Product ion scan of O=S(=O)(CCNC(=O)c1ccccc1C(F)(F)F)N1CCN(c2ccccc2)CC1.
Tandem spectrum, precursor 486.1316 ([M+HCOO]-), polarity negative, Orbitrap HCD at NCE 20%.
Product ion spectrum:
44.998 6
225.069 100
278.010 2
440.125 40
